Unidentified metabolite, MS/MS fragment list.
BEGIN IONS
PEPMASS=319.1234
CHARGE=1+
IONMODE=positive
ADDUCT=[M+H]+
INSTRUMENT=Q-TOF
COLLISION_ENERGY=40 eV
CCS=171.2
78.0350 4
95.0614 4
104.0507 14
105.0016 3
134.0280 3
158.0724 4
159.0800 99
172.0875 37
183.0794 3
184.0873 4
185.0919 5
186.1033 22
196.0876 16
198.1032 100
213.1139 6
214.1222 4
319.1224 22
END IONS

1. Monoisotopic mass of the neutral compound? 318.1150
2. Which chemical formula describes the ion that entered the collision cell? C15H19N4O2S+
3. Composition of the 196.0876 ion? C12H10N3+
4. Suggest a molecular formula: C15H18N4O2S
5. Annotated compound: N-{3-phenyl-5H,6H,7H,8H-[1,2,4]triazolo[4,3-a]pyridin-6-yl}cyclopropanesulfonamide
6. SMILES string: O=S(=O)(NC1CCc2nnc(-c3ccccc3)n2C1)C1CC1
